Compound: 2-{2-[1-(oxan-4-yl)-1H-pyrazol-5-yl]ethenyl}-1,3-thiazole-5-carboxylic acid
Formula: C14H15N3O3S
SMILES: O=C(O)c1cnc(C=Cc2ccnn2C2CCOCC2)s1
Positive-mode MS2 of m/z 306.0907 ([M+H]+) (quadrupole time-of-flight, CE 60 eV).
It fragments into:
92.050:582[C6H6N+] 98.007:322 105.045:331[C6H5N2+] 109.011:338 117.058:620[C8H7N+] 124.022:398 149.028:999 150.036:368
Ion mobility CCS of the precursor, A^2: 176.5
